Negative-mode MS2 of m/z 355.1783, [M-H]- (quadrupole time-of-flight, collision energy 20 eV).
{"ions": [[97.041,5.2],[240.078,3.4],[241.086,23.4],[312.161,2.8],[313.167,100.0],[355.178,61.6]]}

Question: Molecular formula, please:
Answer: C19H24N4O3
Question: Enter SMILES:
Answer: CCCCC(Nc1ccc2c(c1)NC(=O)CC2)C(=O)Nc1cc(C)on1
